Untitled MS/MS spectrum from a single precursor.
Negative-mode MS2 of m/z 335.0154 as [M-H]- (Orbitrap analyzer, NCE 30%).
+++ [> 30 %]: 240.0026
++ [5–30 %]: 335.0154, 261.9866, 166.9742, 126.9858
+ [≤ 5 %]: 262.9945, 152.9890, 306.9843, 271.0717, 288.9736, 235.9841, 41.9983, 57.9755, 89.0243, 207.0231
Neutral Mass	336.0238
Precursor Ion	C14H11N2O4S2-
Fragments	261.9866 C11H6N2O2S2-; 240.0026 C9H8N2O2S2-; 166.9742 C6H3N2S2-
Formula	C14H12N2O4S2
Rdbe	10
Groups	ester; amide; nitrile; thioether; furan; thiophene
Smiles	CCOC(=O)c1sc(NC(=O)c2ccco2)c(SC#N)c1C
